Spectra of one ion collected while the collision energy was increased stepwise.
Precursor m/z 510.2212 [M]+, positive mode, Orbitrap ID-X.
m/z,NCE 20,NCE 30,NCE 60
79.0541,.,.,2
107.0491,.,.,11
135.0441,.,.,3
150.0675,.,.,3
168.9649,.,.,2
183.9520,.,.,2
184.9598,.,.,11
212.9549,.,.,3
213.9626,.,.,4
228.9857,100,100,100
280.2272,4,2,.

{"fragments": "228.9857 C9H10BrO2+, 184.9598 C7H6BrO+, 107.0491 C7H7O+", "formula": "C26H41BrNO4+", "smiles": "COc1cc(Br)c(C[N+]2(CCOCCC3CCC4CC3C4(C)C)CCOCC2)cc1OC", "name": "Pinaverium"}
